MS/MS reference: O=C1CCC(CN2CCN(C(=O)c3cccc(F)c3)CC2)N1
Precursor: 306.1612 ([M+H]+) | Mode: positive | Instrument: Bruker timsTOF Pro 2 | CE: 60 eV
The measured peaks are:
74.015/6
75.023/18 [C6H3+]
95.029/100 [C6H4F+]
123.024/34 [C7H4FO+]
CCS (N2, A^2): 176.9
